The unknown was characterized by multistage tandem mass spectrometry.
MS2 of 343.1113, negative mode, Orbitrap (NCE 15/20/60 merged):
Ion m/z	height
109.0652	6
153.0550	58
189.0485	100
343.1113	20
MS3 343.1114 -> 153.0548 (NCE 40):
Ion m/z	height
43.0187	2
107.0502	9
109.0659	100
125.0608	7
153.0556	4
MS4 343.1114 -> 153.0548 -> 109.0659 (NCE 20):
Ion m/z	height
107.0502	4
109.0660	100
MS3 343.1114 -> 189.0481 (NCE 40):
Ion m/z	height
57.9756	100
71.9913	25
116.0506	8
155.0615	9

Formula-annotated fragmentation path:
C18H19N2O3S- -(C10H10N2S)-> C8H9O3- -(CO2)-> C7H9O-
C18H19N2O3S- -(C8H10O3)-> C10H9N2S-
Which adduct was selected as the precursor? [M-H]-. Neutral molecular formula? C18H20N2O3S. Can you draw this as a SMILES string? Cc1ccc(-c2csc(NC(=O)C3CCCCC3C(=O)O)n2)cc1.
